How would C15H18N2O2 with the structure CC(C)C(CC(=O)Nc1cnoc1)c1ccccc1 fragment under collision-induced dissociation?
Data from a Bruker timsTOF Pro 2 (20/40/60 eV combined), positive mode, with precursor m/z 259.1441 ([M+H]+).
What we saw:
# peak_mz|INTENSITY|Annotation
91.054|100|C7H7+
133.102|45|C10H13+
105.070|8|C8H9+
259.145|8|C15H19N2O2+
181.098|5|C9H13N2O2+
85.040|2|C3H5N2O+
65.039|2|
139.086|2|C7H11N2O+
CCS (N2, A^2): 162.8
